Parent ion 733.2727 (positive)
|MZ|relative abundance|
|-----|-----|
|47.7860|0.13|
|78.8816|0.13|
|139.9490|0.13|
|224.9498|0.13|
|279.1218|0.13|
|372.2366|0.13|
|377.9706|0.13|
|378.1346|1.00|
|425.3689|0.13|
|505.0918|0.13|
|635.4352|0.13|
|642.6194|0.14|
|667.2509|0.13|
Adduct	[2M+Na]+
Formula	C20H21NO5
Rdbe	11
Smiles	COc1ccc2c(c1)CC(C(=O)NCC(C(=O)O)c1ccccc1)CO2
Instrument	Bruker timsTOF Pro 2
Collision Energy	60 eV
Ccs	251.7
